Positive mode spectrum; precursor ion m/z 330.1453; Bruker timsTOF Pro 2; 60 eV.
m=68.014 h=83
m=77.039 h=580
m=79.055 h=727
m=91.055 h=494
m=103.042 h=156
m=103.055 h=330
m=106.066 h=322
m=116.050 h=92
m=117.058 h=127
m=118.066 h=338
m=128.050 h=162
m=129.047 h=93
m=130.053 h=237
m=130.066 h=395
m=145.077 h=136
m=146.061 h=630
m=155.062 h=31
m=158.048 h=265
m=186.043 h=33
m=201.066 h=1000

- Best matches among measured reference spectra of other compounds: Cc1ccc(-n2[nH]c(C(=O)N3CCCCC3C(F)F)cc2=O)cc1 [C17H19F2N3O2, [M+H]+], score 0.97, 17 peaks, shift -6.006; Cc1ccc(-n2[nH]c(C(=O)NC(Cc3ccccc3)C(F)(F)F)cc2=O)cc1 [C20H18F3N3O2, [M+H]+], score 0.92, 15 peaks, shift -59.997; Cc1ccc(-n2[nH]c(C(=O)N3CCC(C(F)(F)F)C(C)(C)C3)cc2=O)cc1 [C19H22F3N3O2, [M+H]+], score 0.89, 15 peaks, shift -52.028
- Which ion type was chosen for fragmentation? [M+H]+
- Candidate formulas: C17H19N3O4 (+1.4 ppm), C14H20FN3O5 (-2.1 ppm), C15H24FN3S2 (-4.7 ppm), C11H28N3O2PS2 (+6.0 ppm), C10H16FN9O3 (+6.1 ppm); 45 CHNOPSFCl formulas within 10 ppm
- Top-ranked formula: C17H19N3O4
- SMILES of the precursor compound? c1(-n2[nH]c(C(=O)NC3(C(=O)OC)CCC3)cc2=O)ccc(C)cc1
- Which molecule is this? methyl 1-[1-(4-methylphenyl)-5-oxo-2,5-dihydro-1H-pyrazole-3-amido]cyclobutane-1-carboxylate
